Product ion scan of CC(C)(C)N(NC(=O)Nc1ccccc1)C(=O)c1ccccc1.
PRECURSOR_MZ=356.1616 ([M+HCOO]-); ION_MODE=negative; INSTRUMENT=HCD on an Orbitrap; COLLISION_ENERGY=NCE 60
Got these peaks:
41.998 22
44.998 94
57.009 64
92.050 376
121.029 339
134.048 441
135.056 999
175.087 67
191.119 776
196.077 42
